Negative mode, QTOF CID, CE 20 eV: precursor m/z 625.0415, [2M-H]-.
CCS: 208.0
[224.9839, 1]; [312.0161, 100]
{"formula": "C10H10F3NO5S", "rdbe": "5", "smiles": "CN(CC(=O)O)S(=O)(=O)c1cc(F)ccc1OC(F)F"}
